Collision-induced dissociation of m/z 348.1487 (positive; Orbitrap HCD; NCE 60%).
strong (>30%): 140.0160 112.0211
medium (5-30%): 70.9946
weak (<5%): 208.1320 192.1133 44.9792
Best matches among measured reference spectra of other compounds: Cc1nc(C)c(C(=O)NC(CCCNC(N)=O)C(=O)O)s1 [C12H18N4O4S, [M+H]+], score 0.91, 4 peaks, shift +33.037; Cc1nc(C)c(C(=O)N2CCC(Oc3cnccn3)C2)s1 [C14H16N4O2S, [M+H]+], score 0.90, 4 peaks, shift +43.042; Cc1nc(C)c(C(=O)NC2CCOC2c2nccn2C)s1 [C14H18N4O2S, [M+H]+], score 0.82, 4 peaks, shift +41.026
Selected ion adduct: [M+H]+
Monoisotopic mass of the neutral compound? 347.1416
Chemical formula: C16H21N5O2S
Fragment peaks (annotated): 140.0160 C6H6NOS+; 112.0211 C5H6NS+
2D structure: Cc1cc(CNC(=O)c2sc(C)nc2C)nc(N2CCOCC2)n1
